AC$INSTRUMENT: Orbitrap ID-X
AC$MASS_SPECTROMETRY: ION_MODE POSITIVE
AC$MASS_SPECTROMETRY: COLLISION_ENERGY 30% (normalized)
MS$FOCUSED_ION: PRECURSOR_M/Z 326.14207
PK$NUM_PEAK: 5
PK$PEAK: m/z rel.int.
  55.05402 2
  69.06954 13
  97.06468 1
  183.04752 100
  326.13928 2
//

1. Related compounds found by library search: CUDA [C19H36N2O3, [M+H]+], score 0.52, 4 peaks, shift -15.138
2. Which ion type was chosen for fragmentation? [M+H]+
3. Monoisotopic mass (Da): 325.1348
4. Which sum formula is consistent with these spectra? C16H23NO4S
5. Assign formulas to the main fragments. 183.04752 C9H11O2S+; 69.06954 C5H9+
6. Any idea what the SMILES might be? Cc1ccc(CNC(=O)C2(C(C)C)COC2)cc1S(C)(=O)=O
7. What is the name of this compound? N-[(3-methanesulfonyl-4-methylphenyl)methyl]-3-(propan-2-yl)oxetane-3-carboxamide
